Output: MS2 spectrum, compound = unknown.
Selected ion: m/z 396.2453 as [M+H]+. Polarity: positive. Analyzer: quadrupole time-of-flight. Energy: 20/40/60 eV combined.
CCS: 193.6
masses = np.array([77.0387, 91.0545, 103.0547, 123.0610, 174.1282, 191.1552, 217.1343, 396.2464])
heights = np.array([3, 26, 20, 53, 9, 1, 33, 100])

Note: [M+H]+ assumed; M = 396.2453 - 1.0073 = 395.2380 Da.
Note: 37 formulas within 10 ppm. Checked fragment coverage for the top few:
C21H31F2N3O2 -1.0 ppm, 100%
C24H30FN3O +1.9 ppm, 100%
C17H27F2N9 +5.8 ppm, 100%
Both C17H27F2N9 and C24H30FN3O rationalize the MS/MS pattern to the same extent, and the correct formula is C24H30FN3O (+1.9 ppm, RDBE 11).
Sub-formulas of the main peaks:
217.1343 C13H17N2O+, loss of C11H14FN
174.1282 C12H16N+, loss of C12H15FN2O
123.0610 C8H8F+, loss of C16H23N3O
103.0547 C8H7+, loss of C16H24FN3O
91.0545 C7H7+, loss of C17H24FN3O; benzyl/tropylium
Candidate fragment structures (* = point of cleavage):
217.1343 *C(=O)NC1CCN(Cc2ccccc2)CC1
174.1282 *C1CCN(Cc2ccccc2)CC1
123.0610 *C(C)c1ccccc1F
103.0547 *c1ccccc1C(*)C
The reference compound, CC(c1ccccc1F)N(C(=O)NC1CCN(Cc2ccccc2)CC1)C1CC1, has the formula C24H30FN3O.
